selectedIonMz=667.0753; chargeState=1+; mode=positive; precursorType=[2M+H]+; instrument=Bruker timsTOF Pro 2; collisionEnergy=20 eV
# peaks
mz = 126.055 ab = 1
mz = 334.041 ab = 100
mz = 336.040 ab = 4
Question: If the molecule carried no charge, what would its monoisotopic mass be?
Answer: 333.0339
Question: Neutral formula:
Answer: C15H12ClN3O2S
Question: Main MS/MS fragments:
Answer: 334.041 C15H13ClN3O2S+
Question: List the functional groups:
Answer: lactam, benzene ring, thiophene, aryl chloride
Question: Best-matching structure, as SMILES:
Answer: CN1CC(c2nc(-c3sc4ccccc4c3Cl)no2)CC1=O
